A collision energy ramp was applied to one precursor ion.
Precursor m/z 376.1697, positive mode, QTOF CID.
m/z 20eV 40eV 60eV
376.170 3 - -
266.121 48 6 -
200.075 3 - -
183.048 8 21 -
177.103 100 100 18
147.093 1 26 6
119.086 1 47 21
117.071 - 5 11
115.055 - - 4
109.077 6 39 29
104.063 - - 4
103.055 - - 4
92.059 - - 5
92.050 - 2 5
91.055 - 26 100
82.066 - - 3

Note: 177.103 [C10H13N2O+] is the top peak at low CE, replaced by 91.055 [C7H7+] once the energy is high.
ADDUCT	[M+H]+
FRAGMENTS	266.121 C14H20NO2S+, 183.048 C9H11O2S+, 177.103 C10H13N2O+, 147.093 C9H11N2+, 119.086 C9H11+, 117.071 C9H9+, 109.077 C6H9N2+, 91.055 C7H7+
FORMULA	C19H25N3O3S
SMILES	n1oc(C2CC2)nc1C1(NS(=O)(=O)c2ccc(CCC)cc2)CCCC1
